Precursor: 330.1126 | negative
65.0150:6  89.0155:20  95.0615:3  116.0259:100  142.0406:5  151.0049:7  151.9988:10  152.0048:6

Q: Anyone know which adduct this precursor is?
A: [M-H]-
Q: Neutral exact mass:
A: 331.1200
Q: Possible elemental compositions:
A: C16H18ClN5O (-0.3 ppm), C16H23ClFNOS (+7.8 ppm), C8H19ClFN7O4 (+8.4 ppm); 60 CHNOPSFCl formulas within 10 ppm
Q: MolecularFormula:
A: C16H18ClN5O
Q: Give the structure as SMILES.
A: CCn1cc(C2OCCCC2Nc2ncc(C#N)cc2Cl)cn1
Q: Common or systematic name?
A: 5-chloro-6-{[(2R,3S)-2-(1-ethyl-1H-pyrazol-4-yl)oxan-3-yl]amino}pyridine-3-carbonitrile
Q: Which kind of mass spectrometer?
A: Bruker timsTOF Pro 2
Q: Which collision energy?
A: 60 eV
Q: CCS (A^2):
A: 178.6
